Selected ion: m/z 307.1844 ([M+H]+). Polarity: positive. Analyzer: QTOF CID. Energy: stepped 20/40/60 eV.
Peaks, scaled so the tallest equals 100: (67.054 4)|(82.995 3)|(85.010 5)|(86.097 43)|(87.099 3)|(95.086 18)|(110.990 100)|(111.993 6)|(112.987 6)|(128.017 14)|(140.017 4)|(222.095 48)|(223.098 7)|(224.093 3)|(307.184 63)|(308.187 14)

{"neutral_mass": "306.1766", "precursor_ion": "C17H27N2OS+", "fragments": "222.095 C12H16NOS+, 128.017 C5H6NOS+, 110.990 C5H3OS+, 95.086 C7H11+, 86.097 C5H12N+", "neutral_losses": "C5H11N (piperidine) to 222.095", "formula": "C17H26N2OS", "rdbe": "6", "groups": "amide, tertiary amine, piperidine, thiophene", "smiles": "O=C(NCC1(N2CCCCC2)CCCCC1)c1cccs1"}
